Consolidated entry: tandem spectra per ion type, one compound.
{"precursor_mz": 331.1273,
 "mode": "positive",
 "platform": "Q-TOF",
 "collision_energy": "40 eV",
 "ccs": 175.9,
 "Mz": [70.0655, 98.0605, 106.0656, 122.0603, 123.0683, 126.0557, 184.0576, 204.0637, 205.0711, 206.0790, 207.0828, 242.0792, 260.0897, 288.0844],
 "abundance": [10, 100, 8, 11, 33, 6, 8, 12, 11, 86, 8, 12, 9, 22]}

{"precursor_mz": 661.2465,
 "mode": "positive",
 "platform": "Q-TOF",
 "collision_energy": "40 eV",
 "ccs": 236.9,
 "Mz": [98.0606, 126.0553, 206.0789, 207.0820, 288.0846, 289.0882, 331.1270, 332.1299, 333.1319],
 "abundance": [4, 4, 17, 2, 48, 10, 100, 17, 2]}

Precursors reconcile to 330.1200 from 331.1273 as [M+H]+; 330.1196 from 661.2465 as [2M+H]+.
Formula	C15H17F3N2O3
Fragments	from the [2M+H]+ precursor, 331.1270 C15H18F3N2O3+, 288.0846 C13H13F3NO3+, 206.0789 C9H11F3NO+, 126.0553 C6H8NO2+, 98.0606 C5H8NO+
Smiles	Cc1ccc(NC(=O)C2CC(=O)N(C)C2)c(OCC(F)(F)F)c1
Name	1-methyl-N-[4-methyl-2-(2,2,2-trifluoroethoxy)phenyl]-5-oxopyrrolidine-3-carboxamide
